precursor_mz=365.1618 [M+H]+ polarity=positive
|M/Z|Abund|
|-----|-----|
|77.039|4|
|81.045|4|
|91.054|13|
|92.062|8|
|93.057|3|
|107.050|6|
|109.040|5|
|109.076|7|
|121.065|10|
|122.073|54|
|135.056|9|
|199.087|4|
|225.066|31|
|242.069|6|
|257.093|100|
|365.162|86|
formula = C20H20N4O3
fragments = 257.093 C14H13N2O3+; 225.066 C13H9N2O2+; 122.073 C6H8N3+; 121.065 C8H9O+; 91.054 C7H7+
diagnostic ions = 77.039 = phenyl
rdbe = 13
smiles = COc1cc(C)ccc1Oc1ccc(NC(=O)NCc2cccnc2)cn1
instrument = Bruker timsTOF Pro 2
collision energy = 20/40/60 eV combined
ccs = 196.5
